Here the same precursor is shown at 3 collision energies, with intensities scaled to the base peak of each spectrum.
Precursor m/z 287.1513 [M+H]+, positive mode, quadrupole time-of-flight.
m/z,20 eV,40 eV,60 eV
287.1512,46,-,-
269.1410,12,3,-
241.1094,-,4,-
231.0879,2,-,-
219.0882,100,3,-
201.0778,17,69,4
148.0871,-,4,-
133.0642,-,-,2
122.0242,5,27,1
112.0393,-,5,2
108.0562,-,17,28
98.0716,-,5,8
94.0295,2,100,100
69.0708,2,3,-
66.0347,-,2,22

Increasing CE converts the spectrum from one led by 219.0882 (C10H11N4O2+) to one led by 94.0295 (C5H4NO+).
- Which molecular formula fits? C15H18N4O2
- Structure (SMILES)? Cc1cc(NC(=O)c2cccc(=O)[nH]2)nn1C(C)C1CC1
- So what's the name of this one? N-[1-(1-cyclopropylethyl)-5-methyl-1H-pyrazol-3-yl]-6-oxo-1,6-dihydropyridine-2-carboxamide
